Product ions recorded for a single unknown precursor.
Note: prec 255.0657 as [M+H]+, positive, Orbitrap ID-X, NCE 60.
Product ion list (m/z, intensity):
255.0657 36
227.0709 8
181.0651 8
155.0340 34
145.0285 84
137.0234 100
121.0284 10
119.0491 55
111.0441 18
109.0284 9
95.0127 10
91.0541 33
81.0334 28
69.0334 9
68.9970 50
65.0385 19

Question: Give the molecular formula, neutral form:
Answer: C15H10O4
Question: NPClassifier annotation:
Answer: Shikimates and Phenylpropanoids; Flavonoids
Question: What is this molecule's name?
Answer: 7,4'-Dihydroxyflavone
Question: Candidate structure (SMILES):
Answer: O=c1cc(-c2ccc(O)cc2)oc2cc(O)ccc12
